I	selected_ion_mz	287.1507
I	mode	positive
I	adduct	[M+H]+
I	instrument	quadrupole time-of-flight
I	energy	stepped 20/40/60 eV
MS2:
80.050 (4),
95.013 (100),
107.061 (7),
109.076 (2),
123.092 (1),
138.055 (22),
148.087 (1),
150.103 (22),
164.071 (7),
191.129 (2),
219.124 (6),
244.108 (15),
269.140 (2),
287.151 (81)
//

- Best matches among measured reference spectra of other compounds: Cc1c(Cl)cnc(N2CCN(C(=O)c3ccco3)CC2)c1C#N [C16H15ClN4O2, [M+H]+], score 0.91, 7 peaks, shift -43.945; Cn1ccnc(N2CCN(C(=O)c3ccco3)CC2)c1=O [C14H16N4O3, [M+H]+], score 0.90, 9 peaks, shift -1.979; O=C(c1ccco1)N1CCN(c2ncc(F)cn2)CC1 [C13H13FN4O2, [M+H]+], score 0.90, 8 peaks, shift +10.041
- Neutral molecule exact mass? 286.1430
- Which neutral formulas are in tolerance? C15H18N4O2 (+1.6 ppm), C10H21F3N4S (-1.7 ppm), C10H19ClN8 (+4.6 ppm), C7H23ClN8S (-7.2 ppm), C8H23N4O5P (+9.8 ppm); 23 CHNOPSFCl formulas within 10 ppm
- What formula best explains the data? C15H18N4O2
- Give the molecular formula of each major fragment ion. 150.103 C8H12N3+; 138.055 C7H8NO2+; 95.013 C5H3O2+
- Annotation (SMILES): Cc1cnc(C)c(N2CCN(C(=O)c3ccco3)CC2)n1
